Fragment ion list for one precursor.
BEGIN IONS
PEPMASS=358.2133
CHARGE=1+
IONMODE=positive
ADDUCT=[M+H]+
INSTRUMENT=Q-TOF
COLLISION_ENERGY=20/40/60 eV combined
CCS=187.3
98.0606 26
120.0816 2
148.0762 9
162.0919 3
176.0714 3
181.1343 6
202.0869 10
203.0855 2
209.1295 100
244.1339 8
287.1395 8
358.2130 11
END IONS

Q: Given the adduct [M+H]+, what is the neutral mass? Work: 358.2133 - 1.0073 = 357.2060 Da.
Q: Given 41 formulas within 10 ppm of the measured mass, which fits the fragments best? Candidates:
C20H27N3O3 +2.2 ppm, 99%
C15H28ClN7O +4.6 ppm, 99%
C14H28N7O2P +5.1 ppm, 93%
Rather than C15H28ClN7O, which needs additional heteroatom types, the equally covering C20H27N3O3 is selected (+2.2 ppm, RDBE 9).
Major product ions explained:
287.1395 C16H19N2O3+, loss of pyrrolidine (C4H9N)
244.1339 C15H18NO2+, loss of C5H10N2O
209.1295 C11H17N2O2+, loss of C9H11NO
202.0869 C12H12NO2+, loss of C8H16N2O
181.1343 C10H17N2O+, loss of C10H11NO2
148.0762 C9H10NO+, loss of C11H18N2O2
98.0606 C5H8NO+, loss of C15H20N2O2
Fragmentation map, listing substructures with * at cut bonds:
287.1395 *C(=O)N1CCCC(C(=O)N2CCOc3cc(C)ccc32)C1
244.1339 *CCCC(C*)C(=O)N1CCOc2cc(C)ccc21
209.1295 *C(=O)C1CCCN(C(=O)N2CCCC2)C1
181.1343 *C1CCCN(C(=O)N2CCCC2)C1
Spectrum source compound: Cc1ccc2c(c1)OCCN2C(=O)C1CCCN(C(=O)N2CCCC2)C1, C20H27N3O3.
